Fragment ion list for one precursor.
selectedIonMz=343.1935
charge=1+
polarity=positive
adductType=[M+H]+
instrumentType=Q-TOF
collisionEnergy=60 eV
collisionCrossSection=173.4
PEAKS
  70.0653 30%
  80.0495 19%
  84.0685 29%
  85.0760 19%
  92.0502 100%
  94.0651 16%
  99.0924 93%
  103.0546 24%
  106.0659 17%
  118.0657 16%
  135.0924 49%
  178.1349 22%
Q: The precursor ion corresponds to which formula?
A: C19H24FN4O+
Q: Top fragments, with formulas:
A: 99.0924 C5H11N2+; 84.0685 C4H8N2+; 70.0653 C4H8N+
Q: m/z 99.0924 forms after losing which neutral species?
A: C14H13FN2O
Q: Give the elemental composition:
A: C19H23FN4O
Q: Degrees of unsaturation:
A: 10
Q: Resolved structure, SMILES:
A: O=C(NCCc1ccccc1F)N1CCN(Cc2ccccn2)CC1
